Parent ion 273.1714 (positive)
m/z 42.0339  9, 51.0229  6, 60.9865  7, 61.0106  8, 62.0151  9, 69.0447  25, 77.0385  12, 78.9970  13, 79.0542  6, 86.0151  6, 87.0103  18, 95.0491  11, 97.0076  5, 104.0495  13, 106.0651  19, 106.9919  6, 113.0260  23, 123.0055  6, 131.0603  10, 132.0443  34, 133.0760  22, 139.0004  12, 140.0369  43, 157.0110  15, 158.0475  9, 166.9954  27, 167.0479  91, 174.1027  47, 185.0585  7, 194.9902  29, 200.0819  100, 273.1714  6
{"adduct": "[M+H]+", "neutral_mass": "272.1637", "candidate_formulas": "C7H22ClFN8 (+0.5 ppm), C15H20N4O (+1.5 ppm), C12H21FN4O2 (-2.7 ppm), C15H28S2 (+3.2 ppm), C13H25N2O2P (-4.6 ppm)", "formula": "C15H20N4O", "smiles": "Cn1cc(NC(=O)NC(C)(C)C)c(-c2ccccc2)n1", "instrument": "Orbitrap ID-X, MSn scans merged into one pseudo-MS2", "collision_energy": "merged NCE 20/30/40/60"}
